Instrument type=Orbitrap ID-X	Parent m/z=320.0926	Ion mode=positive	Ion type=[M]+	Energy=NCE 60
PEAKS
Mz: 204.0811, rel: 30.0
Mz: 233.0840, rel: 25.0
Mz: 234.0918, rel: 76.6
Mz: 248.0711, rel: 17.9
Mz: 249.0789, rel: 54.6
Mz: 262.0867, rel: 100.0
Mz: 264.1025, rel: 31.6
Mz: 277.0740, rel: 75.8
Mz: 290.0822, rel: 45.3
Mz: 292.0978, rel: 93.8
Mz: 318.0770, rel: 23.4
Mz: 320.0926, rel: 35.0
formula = C19H14NO4+
np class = Alkaloids / Tyrosine alkaloids
groups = benzene ring; pyridine
smiles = C1Oc2cc3c(cc2O1)-c1cc2ccc4c(c2c[n+]1CC3)OCO4
name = Coptisine
main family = Papaveraceae
